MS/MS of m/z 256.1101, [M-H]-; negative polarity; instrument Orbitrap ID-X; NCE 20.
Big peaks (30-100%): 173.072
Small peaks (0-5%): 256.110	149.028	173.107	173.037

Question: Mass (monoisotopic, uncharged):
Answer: 257.1164
Question: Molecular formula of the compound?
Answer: C14H15N3O2
Question: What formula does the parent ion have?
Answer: C14H14N3O2-
Question: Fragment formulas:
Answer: 173.072 C10H9N2O-
Question: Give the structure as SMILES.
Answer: Cn1c(=O)ccc2ccc(NC(=O)NC3CC3)cc21
